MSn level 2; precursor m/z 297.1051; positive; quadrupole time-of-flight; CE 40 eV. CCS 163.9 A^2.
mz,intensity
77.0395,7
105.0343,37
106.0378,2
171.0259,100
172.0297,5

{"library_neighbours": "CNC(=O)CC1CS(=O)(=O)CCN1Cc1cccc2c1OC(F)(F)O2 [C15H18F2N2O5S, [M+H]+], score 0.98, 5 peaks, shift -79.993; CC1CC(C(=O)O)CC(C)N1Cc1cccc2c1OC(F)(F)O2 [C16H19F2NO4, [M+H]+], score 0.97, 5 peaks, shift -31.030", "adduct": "[M+H]+", "neutral_mass": "296.0972", "formula": "C14H14F2N2O3", "smiles": "N#CCC1(O)CCN(Cc2cccc3c2OC(F)(F)O3)C1", "name": "2-{1-[(2,2-difluoro-1,3-dioxaindan-4-yl)methyl]-3-hydroxypyrrolidin-3-yl}acetonitrile"}
